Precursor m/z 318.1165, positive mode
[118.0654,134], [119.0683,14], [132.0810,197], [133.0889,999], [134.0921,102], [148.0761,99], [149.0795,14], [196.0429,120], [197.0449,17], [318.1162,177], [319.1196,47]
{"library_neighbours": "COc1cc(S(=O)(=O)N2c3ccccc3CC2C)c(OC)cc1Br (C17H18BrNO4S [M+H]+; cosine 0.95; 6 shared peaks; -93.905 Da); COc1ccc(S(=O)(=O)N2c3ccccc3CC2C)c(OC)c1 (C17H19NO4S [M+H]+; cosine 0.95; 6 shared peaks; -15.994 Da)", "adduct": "[M+H]+", "candidate_formulas": "C7H15ClF3N9 (+0.4 ppm), C10H25ClN3O2PS (-0.4 ppm), C17H19NO3S (+2.1 ppm); 49 CHNOPSFCl formulas within 10 ppm", "formula": "C17H19NO3S", "groups": "methoxy, aniline nitrogen, sulfonamide, benzene ring", "smiles": "COc1ccc(C)cc1S(=O)(=O)N1c2ccccc2CC1C", "instrument": "Bruker timsTOF Pro 2", "collision_energy": "20 eV", "ccs": "170.3"}
